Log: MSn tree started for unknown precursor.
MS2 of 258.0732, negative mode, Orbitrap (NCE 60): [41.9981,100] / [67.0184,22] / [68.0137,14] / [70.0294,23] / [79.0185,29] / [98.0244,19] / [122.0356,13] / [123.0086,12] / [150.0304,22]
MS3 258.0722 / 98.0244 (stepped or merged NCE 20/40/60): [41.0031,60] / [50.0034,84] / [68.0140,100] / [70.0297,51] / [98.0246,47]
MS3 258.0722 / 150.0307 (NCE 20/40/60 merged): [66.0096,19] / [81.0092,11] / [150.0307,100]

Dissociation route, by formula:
C9H12N3O6-, minus C3H8O4 gives C6H4N3O2-
1. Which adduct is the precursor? [M-H]-
2. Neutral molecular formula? C9H13N3O6
3. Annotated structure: NC(=O)c1n[nH]c(C2OC(CO)C(O)C2O)c1O
4. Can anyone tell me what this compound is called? Pyrazofurin
